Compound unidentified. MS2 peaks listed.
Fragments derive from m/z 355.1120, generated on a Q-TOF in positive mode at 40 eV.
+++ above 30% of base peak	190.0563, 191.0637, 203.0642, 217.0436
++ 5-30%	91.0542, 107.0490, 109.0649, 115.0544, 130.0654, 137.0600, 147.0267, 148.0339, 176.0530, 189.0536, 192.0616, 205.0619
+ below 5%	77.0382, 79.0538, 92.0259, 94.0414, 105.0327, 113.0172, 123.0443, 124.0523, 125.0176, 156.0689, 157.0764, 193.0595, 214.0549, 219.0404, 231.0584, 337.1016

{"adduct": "[M+H]+", "formula": "C19H18N2O3S", "groups": "amide; methoxy; benzene ring; thiazole", "smiles": "COc1ccc(OCC(=O)Nc2ncc(Cc3ccccc3)s2)cc1"}
